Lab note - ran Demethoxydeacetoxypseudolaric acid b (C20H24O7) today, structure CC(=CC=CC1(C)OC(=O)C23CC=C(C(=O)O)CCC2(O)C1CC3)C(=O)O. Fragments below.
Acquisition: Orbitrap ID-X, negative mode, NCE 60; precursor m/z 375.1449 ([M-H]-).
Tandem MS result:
44.9976 999 CHO2-
59.0132 125 C2H3O2-
109.0651 82
71.0132 52 C3H3O2-
89.0237 20
